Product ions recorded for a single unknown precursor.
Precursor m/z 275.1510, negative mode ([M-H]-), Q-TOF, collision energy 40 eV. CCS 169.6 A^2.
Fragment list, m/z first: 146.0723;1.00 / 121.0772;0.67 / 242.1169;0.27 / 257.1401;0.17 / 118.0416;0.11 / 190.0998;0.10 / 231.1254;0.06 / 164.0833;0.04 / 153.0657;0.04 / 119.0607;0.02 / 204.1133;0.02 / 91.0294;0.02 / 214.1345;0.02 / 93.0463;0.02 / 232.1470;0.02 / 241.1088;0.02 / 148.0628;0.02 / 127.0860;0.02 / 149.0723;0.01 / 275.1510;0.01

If [M-H]- is correct, the neutral compound is 275.1510 + 1.0073 = 276.1583 Da.
Formula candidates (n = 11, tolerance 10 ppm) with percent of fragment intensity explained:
C14H20N4O2 -1.3 ppm, 99%
C11H21FN4O3 -5.4 ppm, 58%
C12H25N2O3P -7.3 ppm, 97%
C13H25ClN2O2 -7.9 ppm, 69%
C10H16N10 +8.5 ppm, 76%
Equal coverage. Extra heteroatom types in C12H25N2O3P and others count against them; C14H20N4O2 stands (-1.3 ppm, RDBE 7).
Candidate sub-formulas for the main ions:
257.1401 C14H17N4O-, loss of water (H2O)
242.1169 C13H14N4O-, loss of CH5O
231.1254 C12H15N4O-, loss of C2H4O
190.0998 C10H12N3O-, loss of C4H7NO
164.0833 C8H10N3O-, loss of C6H9NO
153.0657 C7H9N2O2-, loss of C7H10N2
146.0723 C8H8N3-, loss of C6H11NO2
121.0772 C7H9N2-, loss of C7H10N2O2
118.0416 C6H4N3-, loss of C8H15NO2
Which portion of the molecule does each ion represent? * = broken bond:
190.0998 *CCN(*)C(=O)c1[nH]nc2c1CCCC2
164.0833 *N(*)C(=O)c1[nH]nc2c1CCCC2
153.0657 *C(=O)N1CCNC(=O)C1(C)C
121.0772 *c1[nH]nc2c1CCCC2
Final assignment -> 3,3-dimethyl-4-(4,5,6,7-tetrahydro-2H-indazole-3-carbonyl)piperazin-2-one, C14H20N4O2, CC1(C)C(=O)NCCN1C(=O)c1[nH]nc2c1CCCC2
